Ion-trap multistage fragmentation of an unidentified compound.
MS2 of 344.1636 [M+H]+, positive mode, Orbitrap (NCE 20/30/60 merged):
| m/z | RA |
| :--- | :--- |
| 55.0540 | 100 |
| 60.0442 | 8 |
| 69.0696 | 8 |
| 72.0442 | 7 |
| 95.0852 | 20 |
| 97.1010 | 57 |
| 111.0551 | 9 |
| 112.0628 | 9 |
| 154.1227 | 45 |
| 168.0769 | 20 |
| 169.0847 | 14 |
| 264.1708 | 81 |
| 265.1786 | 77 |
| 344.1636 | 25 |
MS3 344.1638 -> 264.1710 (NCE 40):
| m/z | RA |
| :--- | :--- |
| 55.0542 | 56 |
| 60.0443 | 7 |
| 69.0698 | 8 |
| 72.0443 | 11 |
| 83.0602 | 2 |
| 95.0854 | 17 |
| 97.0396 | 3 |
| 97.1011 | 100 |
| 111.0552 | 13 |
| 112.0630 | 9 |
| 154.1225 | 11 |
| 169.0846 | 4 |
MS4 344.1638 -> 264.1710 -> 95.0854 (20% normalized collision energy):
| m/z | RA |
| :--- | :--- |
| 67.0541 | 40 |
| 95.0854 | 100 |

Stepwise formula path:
C15H26N3O4S+ -(CH4O2S)-> C14H22N3O2+ -(C7H11N3O2)-> C7H11+
- Formula: C15H25N3O4S
- Structure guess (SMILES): CN(CC1CCCCC1)C(=O)c1nnc(C(C)(C)S(C)(=O)=O)o1
